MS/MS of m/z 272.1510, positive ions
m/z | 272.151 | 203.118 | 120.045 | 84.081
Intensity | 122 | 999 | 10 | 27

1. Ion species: [M+H]+
2. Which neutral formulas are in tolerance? C14H17N5O (+1.5 ppm), C14H25NS2 (+3.3 ppm), C10H23ClFN3O2 (-9.4 ppm); 14 CHNOPSFCl formulas within 10 ppm
3. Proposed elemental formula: C14H17N5O
4. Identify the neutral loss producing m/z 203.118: C2H3N3
5. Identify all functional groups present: amide; pyridine; pyrrolidine
6. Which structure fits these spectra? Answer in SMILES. O=C(Cc1cccnc1)N1CCCC1Cn1ccnn1
7. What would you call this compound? 2-(pyridin-3-yl)-1-[(2S)-2-[(1H-1,2,3-triazol-1-yl)methyl]pyrrolidin-1-yl]ethan-1-one
8. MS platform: Bruker timsTOF Pro 2
9. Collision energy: 20 eV
10. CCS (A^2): 155.2
